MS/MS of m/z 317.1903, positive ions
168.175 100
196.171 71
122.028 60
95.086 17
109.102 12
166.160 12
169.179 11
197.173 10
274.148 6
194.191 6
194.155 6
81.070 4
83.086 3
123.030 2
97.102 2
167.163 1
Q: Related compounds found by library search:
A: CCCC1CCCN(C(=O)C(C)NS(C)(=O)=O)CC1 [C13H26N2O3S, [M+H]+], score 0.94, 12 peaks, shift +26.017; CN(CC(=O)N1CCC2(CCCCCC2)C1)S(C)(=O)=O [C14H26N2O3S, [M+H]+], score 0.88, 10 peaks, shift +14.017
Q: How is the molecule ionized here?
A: [M+H]+
Q: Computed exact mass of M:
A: 316.1821
Q: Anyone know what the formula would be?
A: C15H28N2O3S
Q: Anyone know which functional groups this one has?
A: amide, sulfonamide, piperidine
Q: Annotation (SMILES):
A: CC(NS(C)(=O)=O)C(=O)N1CCCC2(CCCCCC2)C1
Q: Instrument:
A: Bruker timsTOF Pro 2
Q: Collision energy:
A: 40 eV
Q: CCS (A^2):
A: 173.7
